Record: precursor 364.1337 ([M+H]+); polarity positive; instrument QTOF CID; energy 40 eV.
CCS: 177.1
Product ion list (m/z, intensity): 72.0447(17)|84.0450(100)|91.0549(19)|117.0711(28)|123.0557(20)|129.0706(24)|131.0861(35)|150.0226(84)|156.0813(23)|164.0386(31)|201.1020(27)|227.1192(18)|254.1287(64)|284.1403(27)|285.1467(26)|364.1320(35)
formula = C17H21N3O4S
smiles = CS(=O)(=O)N1CCOC(c2nnc(C3(Cc4ccccc4)CC3)o2)C1
